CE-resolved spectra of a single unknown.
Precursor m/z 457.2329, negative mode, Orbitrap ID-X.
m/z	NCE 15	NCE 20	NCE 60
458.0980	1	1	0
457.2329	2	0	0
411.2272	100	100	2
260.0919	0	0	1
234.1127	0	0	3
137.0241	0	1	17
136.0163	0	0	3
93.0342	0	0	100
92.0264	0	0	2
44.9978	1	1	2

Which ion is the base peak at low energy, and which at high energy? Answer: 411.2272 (C24H31N2O4-) and 93.0342 (C6H5O-), respectively.
{"adduct": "[M+HCOO]-", "fragments": "411.2272 C24H31N2O4-; 137.0241 C7H5O3-; 93.0342 C6H5O-", "formula": "C24H32N2O4", "class": "Benzene and substituted derivatives / Benzoic acids and derivatives", "smiles": "O=C(NC1CCC(Oc2ccc(C(=O)O)cc2)CC1)NC12CC3CC(CC(C3)C1)C2", "name": "trans-AUCB"}
